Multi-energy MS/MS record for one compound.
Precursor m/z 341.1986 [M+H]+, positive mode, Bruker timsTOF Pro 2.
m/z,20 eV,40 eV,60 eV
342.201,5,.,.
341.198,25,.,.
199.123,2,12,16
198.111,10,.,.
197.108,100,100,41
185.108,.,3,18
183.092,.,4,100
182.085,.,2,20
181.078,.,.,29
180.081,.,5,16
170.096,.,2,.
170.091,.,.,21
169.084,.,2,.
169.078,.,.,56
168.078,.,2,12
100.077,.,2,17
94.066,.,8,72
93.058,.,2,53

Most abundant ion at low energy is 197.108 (C13H13N2+); at high energy it is 183.092 (C12H11N2+).
Annotate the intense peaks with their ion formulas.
199.123 C13H15N2+; 197.108 C13H13N2+; 185.108 C12H13N2+; 183.092 C12H11N2+; 182.085 C12H10N2+; 181.078 C12H9N2+; 180.081 C13H10N+; 169.078 C11H9N2+
Based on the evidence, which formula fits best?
C19H24N4O2
Name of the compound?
(2R,3S)-2-methyl-4-({6-[methyl(phenyl)amino]pyridin-3-yl}methyl)morpholine-3-carboxamide
Elucidated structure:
CC1OCCN(Cc2ccc(N(C)c3ccccc3)nc2)C1C(N)=O
